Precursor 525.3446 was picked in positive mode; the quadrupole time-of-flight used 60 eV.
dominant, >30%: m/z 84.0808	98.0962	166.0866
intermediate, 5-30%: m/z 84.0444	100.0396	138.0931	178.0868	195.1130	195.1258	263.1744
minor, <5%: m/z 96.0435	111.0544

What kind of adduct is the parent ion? [2M+H]+. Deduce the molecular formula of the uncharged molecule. C15H22N2O2. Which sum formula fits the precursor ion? C30H45N4O4+. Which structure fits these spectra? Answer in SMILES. O=C(C1CC(=O)N(C2CCCC2)C1)N1CC2(CC2)C1.
